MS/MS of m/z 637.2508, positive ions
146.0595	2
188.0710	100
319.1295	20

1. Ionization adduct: [2M+H]+
2. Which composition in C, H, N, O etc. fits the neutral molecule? C16H18N2O5
3. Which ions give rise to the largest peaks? 319.1295 C16H19N2O5+, 188.0710 C11H10NO2+
4. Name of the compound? 4-(1-acetyl-2,3-dihydro-1H-indole-5-carbonyl)morpholine-3-carboxylic acid
5. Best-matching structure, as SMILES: CC(=O)N1CCc2cc(C(=O)N3CCOCC3C(=O)O)ccc21
6. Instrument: Bruker timsTOF Pro 2
7. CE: 40 eV
8. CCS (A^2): 233.8
